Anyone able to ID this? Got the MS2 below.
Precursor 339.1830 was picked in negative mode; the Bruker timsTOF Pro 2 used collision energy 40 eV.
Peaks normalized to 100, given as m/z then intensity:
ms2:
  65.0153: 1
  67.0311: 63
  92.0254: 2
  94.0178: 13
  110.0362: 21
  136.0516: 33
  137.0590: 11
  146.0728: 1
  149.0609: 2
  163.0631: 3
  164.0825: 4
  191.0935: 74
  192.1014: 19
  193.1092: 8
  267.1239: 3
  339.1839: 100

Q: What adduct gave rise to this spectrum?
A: [M-H]-
Q: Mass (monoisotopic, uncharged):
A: 340.1899
Q: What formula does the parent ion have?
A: C19H23N4O2-
Q: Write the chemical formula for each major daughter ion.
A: 191.0935 C9H11N4O-; 136.0516 C6H6N3O-; 67.0311 C3H3N2-
Q: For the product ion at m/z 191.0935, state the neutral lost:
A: C10H12O
Q: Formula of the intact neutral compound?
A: C19H24N4O2
Q: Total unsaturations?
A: 10
Q: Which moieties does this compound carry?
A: amide; benzene ring; piperidine; pyrazole
Q: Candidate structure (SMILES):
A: CCC(C(=O)N1CCC(NC(=O)c2cn[nH]c2)CC1)c1ccccc1
Q: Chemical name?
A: N-[1-(2-phenylbutanoyl)piperidin-4-yl]-1H-pyrazole-4-carboxamide
